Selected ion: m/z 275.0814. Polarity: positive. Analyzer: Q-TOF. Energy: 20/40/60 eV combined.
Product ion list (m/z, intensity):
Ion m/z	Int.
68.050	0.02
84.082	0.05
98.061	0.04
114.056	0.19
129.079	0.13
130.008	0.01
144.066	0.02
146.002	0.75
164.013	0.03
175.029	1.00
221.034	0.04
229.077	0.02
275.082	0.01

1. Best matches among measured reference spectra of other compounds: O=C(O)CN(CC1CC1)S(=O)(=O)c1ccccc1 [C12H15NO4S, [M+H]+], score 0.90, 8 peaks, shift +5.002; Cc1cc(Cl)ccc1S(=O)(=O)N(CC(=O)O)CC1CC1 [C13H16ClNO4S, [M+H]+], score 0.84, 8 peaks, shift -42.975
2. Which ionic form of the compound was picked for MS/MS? [M+H]+
3. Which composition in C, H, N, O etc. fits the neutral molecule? C9H14N4O4S
4. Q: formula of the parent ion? C9H15N4O4S+
5. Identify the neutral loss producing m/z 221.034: C4H6
6. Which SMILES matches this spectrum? Cn1ncc(S(=O)(=O)N(CC(=O)O)CC2CC2)n1
